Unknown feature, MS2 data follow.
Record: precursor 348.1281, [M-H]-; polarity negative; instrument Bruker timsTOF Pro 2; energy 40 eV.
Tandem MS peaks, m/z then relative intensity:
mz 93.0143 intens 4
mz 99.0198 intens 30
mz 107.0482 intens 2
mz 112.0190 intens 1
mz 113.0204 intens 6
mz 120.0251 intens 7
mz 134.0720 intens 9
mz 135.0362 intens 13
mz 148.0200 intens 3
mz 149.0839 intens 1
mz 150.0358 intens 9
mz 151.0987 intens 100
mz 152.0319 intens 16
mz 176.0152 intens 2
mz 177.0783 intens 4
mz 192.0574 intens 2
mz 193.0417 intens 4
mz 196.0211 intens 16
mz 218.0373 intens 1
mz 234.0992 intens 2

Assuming [M-H]-, what neutral mass results? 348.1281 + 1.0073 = 349.1354 Da.
64 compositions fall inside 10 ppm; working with C16H17F2N5O2 (+1.0 ppm; RDBE 10).
Product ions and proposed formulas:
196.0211 C9H4F2NO2-, loss of C7H12N4
152.0319 C8H4F2N-, loss of C8H12N4O2
151.0987 C7H11N4-, loss of C9H5F2NO2
134.0720 C7H8N3-, loss of C9H8F2N2O2
99.0198 C3H3N2O2-, loss of C13H13F2N3
Interpreted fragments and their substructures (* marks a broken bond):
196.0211 *C(=O)CNC(=O)c1ccc(F)cc1F
151.0987 *N1CCCCC1c1nc[nH]n1
134.0720 *CCCCC(*)c1nc[nH]n1
The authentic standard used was 2,4-difluoro-N-{2-oxo-2-[2-(1H-1,2,4-triazol-3-yl)piperidin-1-yl]ethyl}benzamide, C16H17F2N5O2, SMILES O=C(NCC(=O)N1CCCCC1c1nc[nH]n1)c1ccc(F)cc1F.
